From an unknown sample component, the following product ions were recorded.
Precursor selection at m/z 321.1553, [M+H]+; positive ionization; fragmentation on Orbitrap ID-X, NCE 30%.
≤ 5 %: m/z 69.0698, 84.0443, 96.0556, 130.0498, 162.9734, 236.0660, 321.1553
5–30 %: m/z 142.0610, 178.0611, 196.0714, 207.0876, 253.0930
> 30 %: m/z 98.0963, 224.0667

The [M+H]+ assignment implies a neutral mass of 321.1553 - 1.0073 = 320.1480 Da.
Of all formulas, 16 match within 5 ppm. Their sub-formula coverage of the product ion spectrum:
C11H24F3N2O3P +1.1 ppm, 82%
C10H21ClN8O2 +1.3 ppm, 93%
C15H20N4O4 -1.3 ppm, 100%
C9H21N8O3P +1.9 ppm, 94%
Scoring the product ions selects C15H20N4O4 (mass error -1.3 ppm, RDBE 8).
Reading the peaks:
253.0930 C10H13N4O4+, loss of C5H8
224.0667 C9H10N3O4+, loss of C6H11N
207.0876 C9H11N4O2+, loss of C6H10O2
196.0714 C8H10N3O3+, loss of C7H11NO
178.0611 C8H8N3O2+, loss of C7H13NO2
142.0610 C5H8N3O2+, loss of C10H13NO2
98.0963 C6H12N+, loss of C9H9N3O4
84.0443 C4H6NO+, loss of C11H15N3O3
69.0698 C5H9+, loss of C10H12N4O4
Likely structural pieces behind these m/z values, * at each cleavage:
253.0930 *N1CC(C(=O)Nc2cnn(CC(=O)O)c2)CC1=O
224.0667 *C(=O)CC(*)C(=O)Nc1cnn(CC(=O)O)c1
207.0876 *Cn1cc(NC(=O)C2CC(=O)N(*)C2)cn1
142.0610 *Nc1cnn(CC(=O)O)c1
The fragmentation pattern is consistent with O=C(O)Cn1cc(NC(=O)C2CC(=O)N(C3CCCC3)C2)cn1, formula C15H20N4O4.
